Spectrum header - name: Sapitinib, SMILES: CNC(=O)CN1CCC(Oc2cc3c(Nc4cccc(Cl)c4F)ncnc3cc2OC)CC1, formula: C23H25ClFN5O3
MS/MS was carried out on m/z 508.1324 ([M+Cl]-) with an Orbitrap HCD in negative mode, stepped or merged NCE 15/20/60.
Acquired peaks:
x: [472.154,452.148,365.080,298.038,296.022,284.022,283.014,282.006,268.027,255.019,254.011,226.017]
ab: [1.00,0.14,0.05,0.05,0.21,0.04,0.41,0.18,0.15,0.05,0.10,0.05]
annotation: ["C23H24ClFN5O3-","C23H23ClN5O3-","C19H14ClN4O2-",null,null,null,null,"C14H5ClN3O2-",null,null,null,null]
